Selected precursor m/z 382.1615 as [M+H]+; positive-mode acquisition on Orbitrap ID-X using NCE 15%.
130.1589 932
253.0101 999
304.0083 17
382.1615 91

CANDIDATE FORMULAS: C18H27N3O2S2 (-0.6 ppm), C18H19N7O3 (-1.9 ppm), C12H24ClF4N5O2 (-3.3 ppm); 46 CHNOPSFCl formulas within 5 ppm
FORMULA: C18H27N3O2S2
FRAGMENTS: 253.0101 C10H9N2O2S2+, 130.1589 C8H20N+
RDBE: 7
GROUPS: amide; thioether; thiophene; pyrimidine
SMILES: CCCCN(CCCC)C(=O)CSc1nc2sc(C)c(C)c2c(=O)[nH]1
